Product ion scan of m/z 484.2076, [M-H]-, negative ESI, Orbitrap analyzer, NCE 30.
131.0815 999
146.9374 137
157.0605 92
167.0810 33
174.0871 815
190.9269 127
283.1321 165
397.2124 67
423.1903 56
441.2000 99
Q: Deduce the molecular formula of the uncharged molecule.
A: C25H31N3O7
Q: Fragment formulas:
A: 441.2000 C24H29N2O6-, 423.1903 C24H27N2O5-, 283.1321 C18H19O3-, 174.0871 C6H12N3O3-, 157.0605 C6H9N2O3-, 131.0815 C5H11N2O2-
Q: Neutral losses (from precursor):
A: CHNO (isocyanic acid) to 441.2000
Q: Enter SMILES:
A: Cc1c(CC(=O)NC(CCCNC(N)=O)C(=O)O)c(=O)oc2c(C)c3occ(C(C)(C)C)c3cc12
Q: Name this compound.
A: EiM07-29236
